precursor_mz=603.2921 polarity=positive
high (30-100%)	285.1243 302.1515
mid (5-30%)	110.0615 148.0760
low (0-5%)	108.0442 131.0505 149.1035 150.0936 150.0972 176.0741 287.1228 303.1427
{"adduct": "[2M+H]+", "formula": "C16H19N3O3", "smiles": "CC(C)(N)c1cc(C(=O)N2CCCc3cccc(O)c32)on1", "instrument": "Bruker timsTOF Pro 2", "collision_energy": "20/40/60 eV combined", "ccs": "238.0"}
